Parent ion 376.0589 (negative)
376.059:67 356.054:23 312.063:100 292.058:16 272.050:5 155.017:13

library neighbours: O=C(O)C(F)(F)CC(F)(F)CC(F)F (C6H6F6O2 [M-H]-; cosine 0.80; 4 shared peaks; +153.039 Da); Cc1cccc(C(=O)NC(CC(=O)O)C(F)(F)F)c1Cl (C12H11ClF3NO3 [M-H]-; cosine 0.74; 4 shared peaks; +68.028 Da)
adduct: [M-H]-
neutral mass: 377.0657
formula: C14H14F3N3O4S
precursor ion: C14H13F3N3O4S-
groups: carboxylic acid, sulfonamide, benzene ring, pyrazole, trifluoromethyl
smiles: Cc1cc(S(=O)(=O)Nc2cc(C)n(CC(F)(F)F)n2)ccc1C(=O)O
instrument: Bruker timsTOF Pro 2
collision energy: 20 eV
ccs: 171.4
